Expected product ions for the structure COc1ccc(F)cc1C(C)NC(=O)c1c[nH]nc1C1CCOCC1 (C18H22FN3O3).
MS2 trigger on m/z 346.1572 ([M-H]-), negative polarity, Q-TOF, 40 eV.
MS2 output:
121.077; 100 / 134.036; 26 / 151.088; 79
